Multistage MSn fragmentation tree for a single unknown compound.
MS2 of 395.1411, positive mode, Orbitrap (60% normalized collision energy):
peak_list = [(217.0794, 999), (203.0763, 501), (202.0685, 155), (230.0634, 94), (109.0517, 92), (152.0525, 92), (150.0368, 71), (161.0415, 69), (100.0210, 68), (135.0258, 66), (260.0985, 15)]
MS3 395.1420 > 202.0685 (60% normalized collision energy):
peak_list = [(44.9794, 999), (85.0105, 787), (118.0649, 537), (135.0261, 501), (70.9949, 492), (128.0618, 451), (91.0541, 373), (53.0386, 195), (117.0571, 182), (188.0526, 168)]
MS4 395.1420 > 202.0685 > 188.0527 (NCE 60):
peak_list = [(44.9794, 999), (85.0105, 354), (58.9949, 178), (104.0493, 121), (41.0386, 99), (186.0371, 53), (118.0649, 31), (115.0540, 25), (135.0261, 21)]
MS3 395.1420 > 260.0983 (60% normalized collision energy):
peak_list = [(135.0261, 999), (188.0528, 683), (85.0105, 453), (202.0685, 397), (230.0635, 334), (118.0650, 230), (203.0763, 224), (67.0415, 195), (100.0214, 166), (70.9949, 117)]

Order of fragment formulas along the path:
C22H23N2O3S+ -(C10H11NO3)-> C12H12NS+ -(CH2)-> C11H10NS+
C22H23N2O3S+ -(C8H7O2)-> C14H16N2OS+
1. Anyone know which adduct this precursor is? [M+H]+
2. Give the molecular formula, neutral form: C22H22N2O3S
3. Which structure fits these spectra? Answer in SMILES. CC(=O)c1ccc(OCC(=O)NCc2sc(-c3ccccc3C)nc2C)cc1
